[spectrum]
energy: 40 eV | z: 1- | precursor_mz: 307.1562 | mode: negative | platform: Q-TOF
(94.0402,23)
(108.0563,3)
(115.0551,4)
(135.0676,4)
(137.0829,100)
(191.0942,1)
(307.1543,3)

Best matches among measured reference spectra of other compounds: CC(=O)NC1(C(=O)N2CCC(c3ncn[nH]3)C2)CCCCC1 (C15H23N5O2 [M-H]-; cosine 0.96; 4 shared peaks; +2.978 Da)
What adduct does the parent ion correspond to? [M-H]-
Molecular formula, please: C18H20N4O
Annotate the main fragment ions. 137.0829 C6H9N4-; 115.0551 C9H7-; 94.0402 C4H4N3-
What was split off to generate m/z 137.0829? C12H10O
Substructures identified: amide; benzene ring; pyrrolidine
Suggested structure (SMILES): O=C(C1CC12CCc1ccccc12)N1CCC(c2nnc[nH]2)C1
